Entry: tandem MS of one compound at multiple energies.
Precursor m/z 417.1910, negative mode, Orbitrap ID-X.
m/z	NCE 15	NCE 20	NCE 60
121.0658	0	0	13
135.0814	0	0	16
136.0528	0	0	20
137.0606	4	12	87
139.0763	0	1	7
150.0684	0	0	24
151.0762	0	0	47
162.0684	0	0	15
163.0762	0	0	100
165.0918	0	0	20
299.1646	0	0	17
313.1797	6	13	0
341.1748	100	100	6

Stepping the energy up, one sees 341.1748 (C21H25O4-) lose its lead to 163.0762 (C10H11O2-).
Q: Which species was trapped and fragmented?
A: [M+HCOO]-
Q: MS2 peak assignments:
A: 341.1748 C21H25O4-, 313.1797 C20H25O3-, 299.1646 C19H23O3-, 165.0918 C10H13O2-, 163.0762 C10H11O2-, 162.0684 C10H10O2-, 151.0762 C9H11O2-, 150.0684 C9H10O2-
Q: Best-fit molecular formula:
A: C22H28O5
Q: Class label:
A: Lipids and lipid-like molecules > Steroids and steroid derivatives > Hydroxysteroids
Q: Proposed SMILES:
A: CC1CC2C3CCC4=CC(=O)C=CC4(C)C3C(=O)CC2(C)C1(O)C(=O)CO
Q: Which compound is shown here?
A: meprednisone
